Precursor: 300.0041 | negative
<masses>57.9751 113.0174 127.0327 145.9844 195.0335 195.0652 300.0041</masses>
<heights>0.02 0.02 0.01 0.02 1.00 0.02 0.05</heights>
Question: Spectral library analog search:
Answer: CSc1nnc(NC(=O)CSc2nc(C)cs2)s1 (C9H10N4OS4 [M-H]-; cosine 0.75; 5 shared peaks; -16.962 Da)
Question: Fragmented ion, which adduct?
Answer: [M-H]-
Question: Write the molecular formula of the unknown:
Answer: C9H11N5OS3
Question: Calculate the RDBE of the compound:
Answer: 7
Question: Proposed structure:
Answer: CSc1nnc(NC(=O)CSc2nccn2C)s1
Question: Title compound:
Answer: 2-[(1-methyl-1H-imidazol-2-yl)sulfanyl]-N-[5-(methylsulfanyl)-1,3,4-thiadiazol-2-yl]acetamide
Question: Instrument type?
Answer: Orbitrap ID-X
Question: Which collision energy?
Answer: NCE 30
